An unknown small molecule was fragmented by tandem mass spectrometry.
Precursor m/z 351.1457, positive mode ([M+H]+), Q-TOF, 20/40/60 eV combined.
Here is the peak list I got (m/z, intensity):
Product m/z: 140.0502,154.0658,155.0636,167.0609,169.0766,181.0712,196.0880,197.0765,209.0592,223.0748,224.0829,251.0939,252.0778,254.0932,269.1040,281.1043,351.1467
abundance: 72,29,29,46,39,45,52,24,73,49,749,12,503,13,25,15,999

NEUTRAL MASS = 350.1379
FORMULA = C19H18N4O3
GROUPS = amide; benzene ring; pyridine; imidazole
SMILES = Cn1c(=O)[nH]c2ncc(-c3cccc(C(=O)NC4C5COCC54)c3)cc21
